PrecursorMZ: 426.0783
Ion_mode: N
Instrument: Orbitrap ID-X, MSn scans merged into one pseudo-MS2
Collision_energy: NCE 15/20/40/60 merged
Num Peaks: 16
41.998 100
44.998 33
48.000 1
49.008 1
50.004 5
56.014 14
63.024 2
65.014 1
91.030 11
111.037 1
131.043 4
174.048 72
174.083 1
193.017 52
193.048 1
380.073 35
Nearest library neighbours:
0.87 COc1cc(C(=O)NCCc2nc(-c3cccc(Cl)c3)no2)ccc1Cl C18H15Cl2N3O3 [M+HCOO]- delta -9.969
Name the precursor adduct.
[M+HCOO]-
Neutral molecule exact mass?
381.0804
Empirical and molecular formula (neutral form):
C16H14ClF2N5O2
Output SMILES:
Cn1cc(C(=O)NCCc2nc(-c3ccc(Cl)cc3)no2)c(C(F)F)n1
